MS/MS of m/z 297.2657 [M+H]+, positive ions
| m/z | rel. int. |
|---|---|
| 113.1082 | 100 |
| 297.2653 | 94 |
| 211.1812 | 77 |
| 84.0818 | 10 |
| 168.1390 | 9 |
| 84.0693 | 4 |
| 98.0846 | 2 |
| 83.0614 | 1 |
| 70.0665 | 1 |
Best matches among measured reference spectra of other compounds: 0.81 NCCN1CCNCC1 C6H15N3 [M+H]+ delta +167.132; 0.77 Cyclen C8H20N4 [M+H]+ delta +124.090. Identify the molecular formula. C16H32N4O. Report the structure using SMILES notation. CCC(CC)C(=O)N1CCN(CCN2CCNCC2)CC1. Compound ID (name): 2-ethyl-1-{4-[2-(piperazin-1-yl)ethyl]piperazin-1-yl}butan-1-one. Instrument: Bruker timsTOF Pro 2. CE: 20/40/60 eV combined. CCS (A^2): 172.3.
